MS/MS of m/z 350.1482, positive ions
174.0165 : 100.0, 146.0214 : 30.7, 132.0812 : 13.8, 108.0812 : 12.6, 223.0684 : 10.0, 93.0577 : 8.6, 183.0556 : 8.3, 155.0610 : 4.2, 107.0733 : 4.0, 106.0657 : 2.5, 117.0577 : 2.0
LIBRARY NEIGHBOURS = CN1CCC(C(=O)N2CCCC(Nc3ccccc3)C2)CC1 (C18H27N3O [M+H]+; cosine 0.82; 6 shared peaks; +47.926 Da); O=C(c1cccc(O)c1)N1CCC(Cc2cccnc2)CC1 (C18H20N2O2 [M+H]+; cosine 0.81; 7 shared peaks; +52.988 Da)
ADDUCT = [M+H]+
CANDIDATE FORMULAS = C18H18F3N3O (+2.1 ppm), C15H25ClFN3OS (+5.3 ppm), C12H21ClFN7O2 (-5.7 ppm), C15H19N5O5 (+6.6 ppm), C9H22ClF2N7O3 (-9.0 ppm); 61 CHNOPSFCl formulas within 10 ppm
FORMULA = C18H18F3N3O
SMILES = CN(c1ccccc1)C1CCN(C(=O)c2cccnc2C(F)(F)F)C1
NAME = N-methyl-N-phenyl-1-[2-(trifluoromethyl)pyridine-3-carbonyl]pyrrolidin-3-amine
INSTRUMENT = Bruker timsTOF Pro 2
COLLISION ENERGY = 40 eV
CCS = 171.8
